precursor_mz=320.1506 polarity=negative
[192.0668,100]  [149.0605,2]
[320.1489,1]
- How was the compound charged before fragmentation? [M-H]-
- Which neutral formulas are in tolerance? C13H19F4N5 (+0.7 ppm), C17H23NO5 (+0.8 ppm), C15H25F2NO2S (+1.5 ppm), C12H24ClF4N3 (-5.0 ppm), C10H23F4N5S (-9.8 ppm); 28 CHNOPSFCl formulas within 10 ppm
- Assigned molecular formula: C17H23NO5
- Which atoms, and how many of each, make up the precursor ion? C17H22NO5-
- Assign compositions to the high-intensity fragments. 192.0668 C10H10NO3-
- Compound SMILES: CC(C)C(C)(CC(=O)O)NC(=O)c1ccc2c(c1)OCCCO2
- MS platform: Bruker timsTOF Pro 2
- Collision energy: 40 eV
- Collision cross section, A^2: 184.9
